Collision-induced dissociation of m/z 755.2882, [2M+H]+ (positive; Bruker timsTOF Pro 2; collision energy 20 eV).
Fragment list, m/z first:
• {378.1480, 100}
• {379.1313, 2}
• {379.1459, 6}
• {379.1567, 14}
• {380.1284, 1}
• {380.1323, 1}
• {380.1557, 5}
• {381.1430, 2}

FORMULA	C18H23N3O4S
